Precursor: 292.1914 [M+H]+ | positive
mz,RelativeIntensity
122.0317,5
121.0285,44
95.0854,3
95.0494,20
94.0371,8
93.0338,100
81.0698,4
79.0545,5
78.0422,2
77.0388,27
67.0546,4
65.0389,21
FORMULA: C17H25NO3
PRECURSOR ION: C17H26NO3+
SMILES: CC(C)(CNC(=O)c1cccc(O)c1)CC1CCOCC1
INSTRUMENT: Bruker timsTOF Pro 2
COLLISION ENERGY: 60 eV
CCS: 175.0
